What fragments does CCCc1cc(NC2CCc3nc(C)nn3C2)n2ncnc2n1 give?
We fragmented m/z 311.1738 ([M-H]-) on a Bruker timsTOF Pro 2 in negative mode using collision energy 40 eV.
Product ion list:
High [> 30 %]: 176.0946 [C8H10N5-]
Mid [5–30 %]: 83.0373 135.0682 [C6H7N4-] 161.0819 [C8H9N4-] 311.1736 [C15H19N8-]
Low [≤ 5 %]: 92.0504 134.0715 [C7H8N3-] 148.0750 [C7H8N4-] 175.0995 [C9H11N4-] 216.1247 [C11H14N5-]
Ion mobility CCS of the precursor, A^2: 182.8
